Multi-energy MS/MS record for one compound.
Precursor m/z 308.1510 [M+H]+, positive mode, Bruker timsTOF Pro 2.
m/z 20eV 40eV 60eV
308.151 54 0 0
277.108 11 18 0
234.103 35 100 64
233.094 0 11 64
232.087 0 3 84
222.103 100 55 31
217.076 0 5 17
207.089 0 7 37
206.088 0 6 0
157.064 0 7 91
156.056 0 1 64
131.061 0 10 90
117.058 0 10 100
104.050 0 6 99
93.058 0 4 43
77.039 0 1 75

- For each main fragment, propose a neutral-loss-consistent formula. 277.108 C16H13N4O+, 234.103 C15H12N3+, 232.087 C15H10N3+, 222.103 C14H12N3+, 217.076 C15H9N2+, 156.056 C9H6N3+, 77.039 C6H5+
- Molecular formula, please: C17H17N5O
- Output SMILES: CNC(=O)NCc1cn(-c2ccccc2)nc1-c1ccncc1
- Library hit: 3-methyl-1-{[1-phenyl-3-(pyridin-4-yl)-1H-pyrazol-4-yl]methyl}urea
